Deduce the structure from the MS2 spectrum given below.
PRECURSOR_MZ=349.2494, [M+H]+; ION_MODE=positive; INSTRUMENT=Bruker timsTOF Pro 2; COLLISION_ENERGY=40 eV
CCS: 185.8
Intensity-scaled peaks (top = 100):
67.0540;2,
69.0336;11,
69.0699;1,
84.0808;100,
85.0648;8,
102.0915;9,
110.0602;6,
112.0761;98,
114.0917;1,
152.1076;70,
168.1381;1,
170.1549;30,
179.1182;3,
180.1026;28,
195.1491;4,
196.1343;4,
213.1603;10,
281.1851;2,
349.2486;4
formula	C20H32N2O3
groups	amide, piperidine
smiles	C1(CN(C(=O)C2CCCN(C(=O)C3CC3)C2)C2CCCC2)CCCO1
